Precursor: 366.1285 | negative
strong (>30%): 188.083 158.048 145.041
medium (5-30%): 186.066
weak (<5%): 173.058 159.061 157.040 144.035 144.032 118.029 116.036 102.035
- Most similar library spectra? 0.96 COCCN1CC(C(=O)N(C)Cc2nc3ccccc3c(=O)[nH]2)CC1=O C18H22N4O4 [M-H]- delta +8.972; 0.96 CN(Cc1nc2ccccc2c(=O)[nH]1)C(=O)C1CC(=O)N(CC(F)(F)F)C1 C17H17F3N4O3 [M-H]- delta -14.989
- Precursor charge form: [M-H]-
- State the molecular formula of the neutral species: C20H21N3O2S
- Fragmentation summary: 188.083 C10H10N3O-, 158.048 C9H6N2O-, 145.041 C8H5N2O-
- Can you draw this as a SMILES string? CN(Cc1nc2ccccc2c(=O)[nH]1)C(=O)CSCCc1ccccc1
- What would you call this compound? N-methyl-N-[(4-oxo-3,4-dihydroquinazolin-2-yl)methyl]-2-[(2-phenylethyl)sulfanyl]acetamide
- Which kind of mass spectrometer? Bruker timsTOF Pro 2
- Collision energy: 60 eV
- CCS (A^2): 188.7
